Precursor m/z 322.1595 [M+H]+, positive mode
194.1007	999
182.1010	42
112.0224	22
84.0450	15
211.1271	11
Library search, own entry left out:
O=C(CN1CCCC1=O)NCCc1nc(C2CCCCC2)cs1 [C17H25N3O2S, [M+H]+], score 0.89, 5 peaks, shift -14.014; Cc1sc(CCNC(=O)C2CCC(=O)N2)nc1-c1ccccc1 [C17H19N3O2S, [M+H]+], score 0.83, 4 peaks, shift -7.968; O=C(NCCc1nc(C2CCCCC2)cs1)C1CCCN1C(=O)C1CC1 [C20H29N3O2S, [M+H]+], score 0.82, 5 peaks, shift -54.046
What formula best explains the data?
C16H23N3O2S
Ion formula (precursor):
C16H24N3O2S+
Candidate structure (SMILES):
O=C1CCC(C(=O)NCCc2nc(C3CCCCC3)cs2)N1
State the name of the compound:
N-[2-(4-cyclohexyl-1,3-thiazol-2-yl)ethyl]-5-oxopyrrolidine-2-carboxamide
MS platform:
Bruker timsTOF Pro 2
Which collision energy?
40 eV
Collision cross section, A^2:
180.9
